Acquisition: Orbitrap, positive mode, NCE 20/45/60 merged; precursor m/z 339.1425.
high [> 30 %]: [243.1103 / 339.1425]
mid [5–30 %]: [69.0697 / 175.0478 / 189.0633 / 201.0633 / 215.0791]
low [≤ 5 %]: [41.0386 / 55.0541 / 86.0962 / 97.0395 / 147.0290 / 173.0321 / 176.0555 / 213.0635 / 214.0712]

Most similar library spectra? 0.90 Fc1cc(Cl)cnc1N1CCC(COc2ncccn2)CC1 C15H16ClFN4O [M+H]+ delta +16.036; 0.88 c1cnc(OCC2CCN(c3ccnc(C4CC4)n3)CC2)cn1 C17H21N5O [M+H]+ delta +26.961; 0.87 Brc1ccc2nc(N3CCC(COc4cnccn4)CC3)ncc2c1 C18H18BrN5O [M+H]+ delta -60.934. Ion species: [M+H]+. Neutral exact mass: 338.1354. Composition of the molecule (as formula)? C16H17F3N4O. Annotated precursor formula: C16H18F3N4O+. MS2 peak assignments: 243.1103 C12H14F3N2+, 215.0791 C10H10F3N2+, 201.0633 C9H8F3N2+, 189.0633 C8H8F3N2+, 175.0478 C7H6F3N2+, 173.0321 C7H4F3N2+, 86.0962 C5H12N+, 69.0697 C5H9+. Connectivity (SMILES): FC(F)(F)c1cc(N2CCC(COc3cnccn3)CC2)ccn1.
